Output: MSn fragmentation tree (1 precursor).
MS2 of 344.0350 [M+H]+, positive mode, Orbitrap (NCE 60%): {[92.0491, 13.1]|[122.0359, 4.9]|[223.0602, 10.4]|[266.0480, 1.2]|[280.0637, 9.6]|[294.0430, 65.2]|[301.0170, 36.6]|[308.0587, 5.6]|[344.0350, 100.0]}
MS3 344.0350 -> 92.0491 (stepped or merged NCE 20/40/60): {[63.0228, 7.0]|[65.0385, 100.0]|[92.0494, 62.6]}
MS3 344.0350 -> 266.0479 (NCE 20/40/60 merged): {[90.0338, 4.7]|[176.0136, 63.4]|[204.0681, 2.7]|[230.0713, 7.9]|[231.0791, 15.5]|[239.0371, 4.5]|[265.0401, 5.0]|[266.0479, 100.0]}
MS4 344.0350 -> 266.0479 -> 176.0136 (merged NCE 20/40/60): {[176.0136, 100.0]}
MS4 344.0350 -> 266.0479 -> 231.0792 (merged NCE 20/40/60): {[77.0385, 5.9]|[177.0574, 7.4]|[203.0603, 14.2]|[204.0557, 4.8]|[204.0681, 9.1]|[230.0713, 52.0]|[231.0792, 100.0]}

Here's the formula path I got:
C17H12Cl2N3O+ -(C2H3ClO)-> C15H9ClN3+ -(Cl)-> C15H9N3+
FORMULA: C17H11Cl2N3O
SMILES: Cn1c(=O)c(-c2nc3ccccc3[nH]2)c(Cl)c2cc(Cl)ccc21
